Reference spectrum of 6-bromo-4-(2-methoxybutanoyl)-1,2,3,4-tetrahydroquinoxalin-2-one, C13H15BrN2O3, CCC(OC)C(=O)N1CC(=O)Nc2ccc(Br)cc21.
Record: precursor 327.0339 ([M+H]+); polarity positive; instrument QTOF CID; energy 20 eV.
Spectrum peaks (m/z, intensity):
73.065 100
200.985 2
216.090 38
224.966 12
226.982 46
239.018 4
252.960 5
254.959 7
269.013 2
327.034 3
CCS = 161.7
